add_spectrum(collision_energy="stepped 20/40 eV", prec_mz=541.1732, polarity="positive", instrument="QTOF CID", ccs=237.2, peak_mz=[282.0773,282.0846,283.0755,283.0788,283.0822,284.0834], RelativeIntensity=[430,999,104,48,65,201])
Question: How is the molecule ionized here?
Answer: [2M+Na]+
Question: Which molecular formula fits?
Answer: C11H12F3N3O
